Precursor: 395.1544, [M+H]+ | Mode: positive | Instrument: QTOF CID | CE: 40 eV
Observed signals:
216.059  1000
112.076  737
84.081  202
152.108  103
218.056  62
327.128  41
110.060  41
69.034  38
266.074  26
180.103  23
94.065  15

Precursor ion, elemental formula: C21H23N4O2S+
Major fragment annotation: 216.059 C11H10N3S+, 112.076 C6H10NO+, 84.081 C5H10N+
Precursor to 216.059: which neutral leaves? C10H13NO2
Is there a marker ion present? 84.081 = tetrahydropyridinium (piperidine type)
Give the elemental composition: C21H22N4O2S
Rings/DBs: 13
In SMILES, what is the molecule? C1CC1C(=O)N1CCC(C(=O)Nc2ccc(-c3cn4ccsc4n3)cc2)CC1
